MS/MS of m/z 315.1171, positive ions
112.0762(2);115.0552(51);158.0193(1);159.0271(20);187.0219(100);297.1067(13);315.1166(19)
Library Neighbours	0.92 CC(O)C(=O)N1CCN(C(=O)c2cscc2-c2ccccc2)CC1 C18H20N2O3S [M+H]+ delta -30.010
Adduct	[M+H]+
Candidate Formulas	C11H24Cl2N4S (-0.2 ppm), C9H20ClFN6OS (+2.0 ppm), C17H18N2O2S (+2.9 ppm), C9H23ClN6S2 (-5.1 ppm), C11H18ClF3N4O (-7.3 ppm); 52 CHNOPSFCl formulas within 10 ppm
Formula	C17H18N2O2S
Fragments	297.1067 C17H17N2OS+; 187.0219 C11H7OS+; 159.0271 C10H7S+
Neutral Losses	H2O (water) to 297.1067
Smiles	CN1CCCC(NC(=O)c2cscc2-c2ccccc2)C1=O
Instrument	Bruker timsTOF Pro 2
Collision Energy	stepped 20/40/60 eV
Ccs	167.6
